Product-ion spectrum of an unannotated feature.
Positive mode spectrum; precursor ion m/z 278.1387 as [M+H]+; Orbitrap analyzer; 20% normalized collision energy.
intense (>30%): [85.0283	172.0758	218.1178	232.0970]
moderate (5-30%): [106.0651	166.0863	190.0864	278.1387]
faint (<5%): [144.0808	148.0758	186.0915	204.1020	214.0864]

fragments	232.0970 C13H14NO3+, 218.1178 C13H16NO2+, 214.0864 C13H12NO2+, 190.0864 C11H12NO2+, 172.0758 C11H10NO+, 166.0863 C9H12NO2+, 106.0651 C7H8N+, 85.0283 C4H5O2+
formula	C15H19NO4
groups	carboxylic acid; amide; benzene ring
smiles	C(CC(=O)O)c1ccc(NC(=O)C2CC2OCC)cc1
